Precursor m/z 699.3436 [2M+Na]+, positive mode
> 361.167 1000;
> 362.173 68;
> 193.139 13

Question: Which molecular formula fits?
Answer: C16H26N4O2S
Question: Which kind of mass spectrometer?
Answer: Bruker timsTOF Pro 2
Question: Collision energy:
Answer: 20 eV
Question: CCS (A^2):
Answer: 278.2
